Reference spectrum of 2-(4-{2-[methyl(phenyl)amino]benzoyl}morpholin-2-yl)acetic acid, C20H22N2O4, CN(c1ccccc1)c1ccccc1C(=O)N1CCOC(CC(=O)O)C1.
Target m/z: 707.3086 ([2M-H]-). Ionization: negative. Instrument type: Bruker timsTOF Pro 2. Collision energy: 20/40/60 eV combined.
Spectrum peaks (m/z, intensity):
No.	peak_mz	norm. int.
1	150.0562	3
2	182.0966	19
3	226.0869	52
4	353.1519	100
Ion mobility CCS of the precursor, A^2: 257.8
